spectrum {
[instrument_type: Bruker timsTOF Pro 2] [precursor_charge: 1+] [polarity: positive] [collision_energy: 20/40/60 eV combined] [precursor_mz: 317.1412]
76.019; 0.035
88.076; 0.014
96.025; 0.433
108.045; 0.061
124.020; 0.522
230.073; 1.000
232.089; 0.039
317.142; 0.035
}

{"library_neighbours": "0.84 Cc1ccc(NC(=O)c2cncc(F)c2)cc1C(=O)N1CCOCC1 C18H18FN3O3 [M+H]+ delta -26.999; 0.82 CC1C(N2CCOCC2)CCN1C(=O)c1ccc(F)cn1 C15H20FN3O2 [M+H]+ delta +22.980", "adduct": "[M+H]+", "formula": "C16H17FN4O2", "fragments": "232.089 C12H11FN3O+; 230.073 C12H9FN3O+; 124.020 C6H3FNO+; 96.025 C5H3FN+", "smiles": "O=C(Nc1ccc(CN2CCOCC2)cn1)c1cncc(F)c1"}
